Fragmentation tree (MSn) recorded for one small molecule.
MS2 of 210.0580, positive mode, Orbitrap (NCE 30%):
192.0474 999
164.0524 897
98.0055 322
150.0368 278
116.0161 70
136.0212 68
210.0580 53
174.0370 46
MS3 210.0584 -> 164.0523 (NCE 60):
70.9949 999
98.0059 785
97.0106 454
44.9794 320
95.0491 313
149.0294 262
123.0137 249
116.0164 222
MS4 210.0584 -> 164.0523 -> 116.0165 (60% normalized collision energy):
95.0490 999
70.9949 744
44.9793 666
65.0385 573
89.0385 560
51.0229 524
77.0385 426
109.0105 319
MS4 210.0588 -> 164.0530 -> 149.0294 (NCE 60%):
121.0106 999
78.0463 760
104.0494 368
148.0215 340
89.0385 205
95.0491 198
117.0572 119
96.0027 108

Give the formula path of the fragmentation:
C10H12NO2S+ -(CH2O2)-> C9H10NS+ -(CH3)-> C8H7NS+
1. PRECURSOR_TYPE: [M+H]+
2. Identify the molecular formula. C10H11NO2S
3. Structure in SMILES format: O=C(O)C1C2CCC1(c1cscn1)C2
